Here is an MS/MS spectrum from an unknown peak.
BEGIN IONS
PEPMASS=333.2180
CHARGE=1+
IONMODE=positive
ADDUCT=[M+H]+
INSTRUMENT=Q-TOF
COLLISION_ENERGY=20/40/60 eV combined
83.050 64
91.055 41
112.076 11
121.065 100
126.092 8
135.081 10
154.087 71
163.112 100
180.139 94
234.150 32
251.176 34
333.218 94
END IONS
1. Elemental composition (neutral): C19H28N2O3
2. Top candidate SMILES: COc1ccccc1C(C)(C)CNC(=O)CCNC(=O)C1CC1C
